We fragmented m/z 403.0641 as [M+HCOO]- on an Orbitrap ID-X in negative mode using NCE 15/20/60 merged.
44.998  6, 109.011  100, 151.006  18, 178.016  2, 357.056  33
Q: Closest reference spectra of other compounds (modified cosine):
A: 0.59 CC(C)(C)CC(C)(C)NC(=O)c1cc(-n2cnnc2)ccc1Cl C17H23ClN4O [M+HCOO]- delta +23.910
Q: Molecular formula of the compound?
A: C17H15ClN4OS
Q: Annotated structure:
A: O=C(NCCSc1ccccc1)c1cc(-n2cnnc2)ccc1Cl
